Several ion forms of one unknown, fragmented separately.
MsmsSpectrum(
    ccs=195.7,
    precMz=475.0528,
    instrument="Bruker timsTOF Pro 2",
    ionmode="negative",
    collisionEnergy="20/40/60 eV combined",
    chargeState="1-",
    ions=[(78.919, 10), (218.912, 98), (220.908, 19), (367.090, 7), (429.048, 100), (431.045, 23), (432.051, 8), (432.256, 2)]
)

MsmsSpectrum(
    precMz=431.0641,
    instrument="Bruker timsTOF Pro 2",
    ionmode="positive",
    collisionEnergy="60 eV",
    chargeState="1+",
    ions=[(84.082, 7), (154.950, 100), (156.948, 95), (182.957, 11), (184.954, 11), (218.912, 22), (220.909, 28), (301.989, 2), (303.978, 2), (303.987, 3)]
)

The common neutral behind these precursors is 430.0546 from 475.0528 as [M+HCOO]-, 430.0568 from 431.0641 as [M+H]+.
1. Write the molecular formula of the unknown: C17H23BrN2O4S
2. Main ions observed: from the [M+H]+ precursor, 218.912 C6H4BrO2S+; 154.950 C6H4Br+; 84.082 C5H10N+
3. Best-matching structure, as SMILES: C1CCN(S(=O)(=O)c2ccc(Br)cc2)C(C(=O)NCC2CCCO2)C1
